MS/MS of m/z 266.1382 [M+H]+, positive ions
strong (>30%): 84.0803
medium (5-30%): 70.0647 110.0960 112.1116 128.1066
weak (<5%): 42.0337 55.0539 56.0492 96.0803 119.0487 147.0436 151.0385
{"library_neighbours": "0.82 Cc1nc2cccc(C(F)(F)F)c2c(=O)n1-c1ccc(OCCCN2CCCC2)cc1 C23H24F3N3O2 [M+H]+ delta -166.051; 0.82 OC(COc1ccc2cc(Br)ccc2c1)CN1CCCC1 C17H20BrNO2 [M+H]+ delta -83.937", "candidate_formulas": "C14H19NO4 (-1.8 ppm), C8H20N5O3P (+2.1 ppm), C7H16FN7O3 (+4.0 ppm); 7 CHNOPSFCl formulas within 5 ppm", "formula": "C14H19NO4", "diagnostic_ions": "70.0647 = pyrrolinium (proline/pyrrolidine immonium)", "smiles": "OC(COc1ccc2c(c1)OCO2)CN1CCCC1", "instrument": "Orbitrap ID-X", "collision_energy": "60% (normalized)"}
